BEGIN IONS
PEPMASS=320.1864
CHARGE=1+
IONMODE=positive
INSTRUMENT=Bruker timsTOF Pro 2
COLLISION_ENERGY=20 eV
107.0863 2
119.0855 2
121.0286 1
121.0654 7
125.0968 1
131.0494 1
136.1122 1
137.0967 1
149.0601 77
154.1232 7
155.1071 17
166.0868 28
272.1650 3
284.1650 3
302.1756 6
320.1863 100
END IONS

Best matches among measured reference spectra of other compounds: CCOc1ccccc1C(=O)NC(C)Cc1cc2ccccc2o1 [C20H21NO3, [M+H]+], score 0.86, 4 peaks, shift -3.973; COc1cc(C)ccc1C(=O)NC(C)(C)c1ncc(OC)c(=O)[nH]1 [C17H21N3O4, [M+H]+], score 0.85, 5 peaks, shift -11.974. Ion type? [M+H]+. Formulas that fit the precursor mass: C18H25NO4 (+2.4 ppm), C16H27F2NOS (+3.1 ppm), C8H23F2N7O4 (+3.6 ppm), C9H24F3N7S (+7.9 ppm); 19 CHNOPSFCl formulas within 10 ppm. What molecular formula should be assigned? C18H25NO4. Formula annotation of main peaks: 166.0868 C9H12NO2+, 155.1071 C9H15O2+, 149.0601 C9H9O2+. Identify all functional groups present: amide; alcohol; benzene ring. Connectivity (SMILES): CCOc1ccccc1C(=O)NCC12CCCC(CO)(CO1)C2. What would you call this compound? 2-ethoxy-N-{[1-(hydroxymethyl)-6-oxabicyclo[3.2.1]octan-5-yl]methyl}benzamide.
